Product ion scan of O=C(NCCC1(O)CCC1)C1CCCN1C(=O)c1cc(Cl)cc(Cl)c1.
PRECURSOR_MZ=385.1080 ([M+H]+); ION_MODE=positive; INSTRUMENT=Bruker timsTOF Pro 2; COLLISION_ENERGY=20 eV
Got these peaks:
• peak 172.9565 / 5
• peak 242.0138 / 77
• peak 270.0088 / 100
• peak 287.0358 / 11
• peak 367.0986 / 67
• peak 385.1093 / 4
CCS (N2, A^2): 194.0
